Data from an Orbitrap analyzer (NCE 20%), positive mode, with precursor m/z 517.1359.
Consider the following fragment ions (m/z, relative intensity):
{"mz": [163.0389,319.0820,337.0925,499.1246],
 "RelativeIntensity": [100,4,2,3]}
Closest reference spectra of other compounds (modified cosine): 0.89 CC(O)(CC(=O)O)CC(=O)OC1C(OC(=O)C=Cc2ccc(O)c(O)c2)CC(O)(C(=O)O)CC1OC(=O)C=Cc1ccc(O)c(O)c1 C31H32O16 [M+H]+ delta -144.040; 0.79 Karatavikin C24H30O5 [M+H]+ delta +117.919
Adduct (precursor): [M+H]+
Formulas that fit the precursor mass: C14H27ClF2N4O12 (+0.8 ppm), C25H24O12 (+3.6 ppm), C19H30Cl2F4O7 (-3.6 ppm), C17H31F3O10S2 (-4.7 ppm); 277 CHNOPSFCl formulas within 5 ppm
Identify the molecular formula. C25H24O12
Annotated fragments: 499.1246 C25H23O11+; 319.0820 C16H15O7+; 163.0389 C9H7O3+
Class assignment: Organic oxygen compounds / Organooxygen compounds
Biosynthesis-based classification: Shikimates and Phenylpropanoids / Phenylpropanoids (C6-C3) / Cinnamic acids and derivatives
Substructures: carboxylic acid; ester; phenol; alcohol; benzene ring
Suggested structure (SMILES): O=C(C=Cc1ccc(O)c(O)c1)OC1C(O)CC(OC(=O)C=Cc2ccc(O)c(O)c2)(C(=O)O)CC1O
Which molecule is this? 1,4-Dicaffeoylquinic acid
Reported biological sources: Echinacea angustifolia, Echinacea purpurea and others
